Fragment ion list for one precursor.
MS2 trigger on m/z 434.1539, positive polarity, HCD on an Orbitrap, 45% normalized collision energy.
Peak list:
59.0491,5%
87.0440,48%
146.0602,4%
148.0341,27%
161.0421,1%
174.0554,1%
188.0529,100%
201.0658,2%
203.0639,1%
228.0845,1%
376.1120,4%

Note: [M+H]+ assumed; M = 434.1539 - 1.0073 = 433.1466 Da.
formula_candidates=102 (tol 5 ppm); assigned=C24H23N3O3S; error=+1.4 ppm; rdbe=15
Interpreting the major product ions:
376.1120 C21H18N3O2S+, loss of C3H6O
188.0529 C11H10NS+, loss of C13H14N2O3
87.0440 C4H7O2+, loss of C20H17N3OS
59.0491 C3H7O+, loss of C21H17N3O2S
Which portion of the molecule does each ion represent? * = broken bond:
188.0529 *Cc1nc(-c2ccc(C)cc2)cs1
87.0440 *C1OCCCO1
Confirmed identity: PHT-7.3, C24H23N3O3S, Cc1ccc(-c2csc(Cn3nc(CC4OCCCO4)c4ccccc4c3=O)n2)cc1
